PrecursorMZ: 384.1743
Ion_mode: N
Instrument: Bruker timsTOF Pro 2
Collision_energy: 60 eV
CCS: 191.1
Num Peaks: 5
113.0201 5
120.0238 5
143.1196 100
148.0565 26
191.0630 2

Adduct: [M+HCOO]-
Formula: C17H23F2N3O2
Precursor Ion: C18H24F2N3O4-
Fragments: 148.0565 C9H7FN-; 143.1196 C7H15N2O-; 120.0238 C7H3FN-; 113.0201 C6H3F2-
Smiles: N1(C(=O)NCCNC(=O)C(C)(C)C)CCc2c(F)ccc(F)c2C1
